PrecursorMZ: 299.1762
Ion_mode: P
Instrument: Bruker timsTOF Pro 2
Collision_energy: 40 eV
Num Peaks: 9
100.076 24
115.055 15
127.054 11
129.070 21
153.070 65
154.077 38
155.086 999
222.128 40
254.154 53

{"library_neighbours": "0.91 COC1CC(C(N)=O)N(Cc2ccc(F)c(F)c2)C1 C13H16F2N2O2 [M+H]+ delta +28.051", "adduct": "[M+H]+", "candidate_formulas": "C15H23FN2O3 (-1.2 ppm), C9H24FN6O2P (+2.3 ppm), C18H22N2O2 (+2.7 ppm), C13H20F2N6 (-9.5 ppm); 23 CHNOPSFCl formulas within 10 ppm", "formula": "C18H22N2O2", "neutral_losses": "CH3NO (formamide (or NH3 + CO)) to 254.154", "smiles": "COC1CC(C(N)=O)N(CCc2ccc3ccccc3c2)C1"}
